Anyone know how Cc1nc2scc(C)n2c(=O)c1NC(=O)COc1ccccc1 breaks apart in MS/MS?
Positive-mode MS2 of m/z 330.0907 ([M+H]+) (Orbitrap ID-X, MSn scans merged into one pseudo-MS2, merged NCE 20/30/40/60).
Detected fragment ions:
107.0490 33 C7H7O+
139.0324 86 C6H7N2S+
194.0382 55 C8H8N3OS+
206.0383 46 C9H8N3OS+
208.0539 41 C9H10N3OS+
236.0489 43 C10H10N3O2S+
312.0805 100 C16H14N3O2S+
330.0908 100 C16H16N3O3S+
